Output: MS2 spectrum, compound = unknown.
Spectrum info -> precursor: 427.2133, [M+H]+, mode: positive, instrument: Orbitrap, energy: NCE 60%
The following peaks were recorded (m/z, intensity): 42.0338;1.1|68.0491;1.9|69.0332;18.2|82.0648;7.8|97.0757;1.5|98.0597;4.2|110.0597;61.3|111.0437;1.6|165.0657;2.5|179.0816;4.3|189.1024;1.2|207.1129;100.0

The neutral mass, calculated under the [M+H]+ assumption, is 427.2133 - 1.0073 = 426.2060 Da.
My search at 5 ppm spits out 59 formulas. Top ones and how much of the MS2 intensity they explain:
C26H26N4O2 +1.0 ppm, 100%
C23H27FN4O3 -1.6 ppm, 100%
C16H24F2N10O2 +2.0 ppm, 100%
No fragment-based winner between C23H27FN4O3 and C26H26N4O2; C23H27FN4O3 is assigned (-1.6 ppm, RDBE 12).
Fragment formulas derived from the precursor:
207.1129 C11H15N2O2+, loss of C12H13FN2O
179.0816 C9H11N2O2+, loss of C14H17FN2O
82.0648 C5H8N+, loss of C18H20FN3O3
69.0332 C4H5O+, loss of C19H23FN4O2
Putative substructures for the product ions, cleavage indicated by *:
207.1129 *CCc1c(C)nc2n(c1=O)CCCC2O
179.0816 *c1c(C)nc2n(c1=O)CCCC2O
82.0648 *C1CCN(*)CC1
69.0332 *CCCC(*)O
The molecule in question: Paliperidone (C23H27FN4O3), SMILES Cc1nc2n(c(=O)c1CCN1CCC(c3noc4cc(F)ccc34)CC1)CCCC2O.
Stereochemical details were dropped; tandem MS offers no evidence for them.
